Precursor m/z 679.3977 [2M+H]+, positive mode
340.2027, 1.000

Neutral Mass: 339.1947
Formula: C20H25N3O2
Instrument: Bruker timsTOF Pro 2
Collision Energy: 20 eV
Ccs: 261.2
